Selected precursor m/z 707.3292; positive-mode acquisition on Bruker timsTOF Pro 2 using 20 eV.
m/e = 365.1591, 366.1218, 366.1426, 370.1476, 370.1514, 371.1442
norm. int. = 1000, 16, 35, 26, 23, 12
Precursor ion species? [2M+Na]+
Candidate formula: C18H22N4O3
Precursor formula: C36H44N8NaO6+
